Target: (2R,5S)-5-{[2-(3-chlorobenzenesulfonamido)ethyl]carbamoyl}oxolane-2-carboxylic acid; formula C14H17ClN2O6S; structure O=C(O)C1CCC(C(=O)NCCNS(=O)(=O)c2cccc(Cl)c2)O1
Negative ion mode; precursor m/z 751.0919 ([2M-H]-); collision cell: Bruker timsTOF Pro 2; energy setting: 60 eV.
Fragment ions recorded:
140.035 100 C6H6NO3-
189.974 30 C6H5ClNO2S-
357.032 100 C14H14ClN2O5S-
